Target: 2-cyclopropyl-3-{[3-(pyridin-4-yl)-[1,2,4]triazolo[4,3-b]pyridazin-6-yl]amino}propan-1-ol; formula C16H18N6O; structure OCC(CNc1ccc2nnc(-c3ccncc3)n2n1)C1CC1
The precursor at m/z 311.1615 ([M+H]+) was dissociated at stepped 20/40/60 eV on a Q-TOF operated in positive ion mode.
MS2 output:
strong (>30%): 311.1621 [C16H19N6O+]
medium (5-30%): 225.0888 [C11H9N6+] 105.0447 212.0806 169.0639 198.0780 [C10H8N5+] 91.0416 213.0875 [C10H9N6+]
weak (<5%): 79.0416 [C5H5N+] 253.1185 [C13H13N6+]
CCS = 176.9
